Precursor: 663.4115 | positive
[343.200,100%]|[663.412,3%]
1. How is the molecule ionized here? [2M+Na]+
2. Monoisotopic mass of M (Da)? 320.2100
3. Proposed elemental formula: C18H28N2O3
4. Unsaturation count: 6
5. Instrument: Bruker timsTOF Pro 2
6. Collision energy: 20 eV
7. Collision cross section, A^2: 257.8
